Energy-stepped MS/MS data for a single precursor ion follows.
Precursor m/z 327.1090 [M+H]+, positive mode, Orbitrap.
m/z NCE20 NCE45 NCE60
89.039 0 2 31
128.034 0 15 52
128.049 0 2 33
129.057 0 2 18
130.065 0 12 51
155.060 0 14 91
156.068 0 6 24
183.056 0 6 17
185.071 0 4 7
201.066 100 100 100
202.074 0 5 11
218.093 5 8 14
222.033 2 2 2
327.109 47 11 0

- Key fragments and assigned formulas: 218.093 C11H12N3O2+, 202.074 C11H10N2O2+, 201.066 C11H9N2O2+, 183.056 C11H7N2O+, 156.068 C10H8N2+, 155.060 C10H7N2+, 128.049 C9H6N+, 89.039 C7H5+
- Provide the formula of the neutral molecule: C16H14N4O4
- Proposed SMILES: Cc1ocnc1C(=O)NCc1cccc(-n2ccc(C(=O)O)n2)c1
